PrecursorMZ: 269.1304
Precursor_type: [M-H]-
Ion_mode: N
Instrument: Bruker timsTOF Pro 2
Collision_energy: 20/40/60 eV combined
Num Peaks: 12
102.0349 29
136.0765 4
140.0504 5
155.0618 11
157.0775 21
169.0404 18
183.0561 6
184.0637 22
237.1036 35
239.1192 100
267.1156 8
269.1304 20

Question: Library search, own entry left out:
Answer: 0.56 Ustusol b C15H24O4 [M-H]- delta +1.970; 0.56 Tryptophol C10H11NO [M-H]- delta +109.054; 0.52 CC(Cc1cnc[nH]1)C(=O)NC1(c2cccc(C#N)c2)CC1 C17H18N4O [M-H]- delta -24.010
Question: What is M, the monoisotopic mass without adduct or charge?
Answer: 270.1368
Question: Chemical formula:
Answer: C16H18N2O2
Question: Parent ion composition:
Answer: C16H17N2O2-
Question: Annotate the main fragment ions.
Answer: 239.1192 C15H15N2O-, 237.1036 C15H13N2O-, 184.0637 C11H8N2O-, 183.0561 C11H7N2O-, 169.0404 C10H5N2O-, 157.0775 C10H9N2-, 155.0618 C10H7N2-, 102.0349 C7H4N-
Question: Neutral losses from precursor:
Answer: CH2O (formaldehyde) to 239.1192
Question: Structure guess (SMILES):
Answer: C(=O)(CCC1CCO1)NC1(c2cccc(C#N)c2)CC1
Question: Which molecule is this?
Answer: N-[1-(3-cyanophenyl)cyclopropyl]-3-(oxetan-2-yl)propanamide
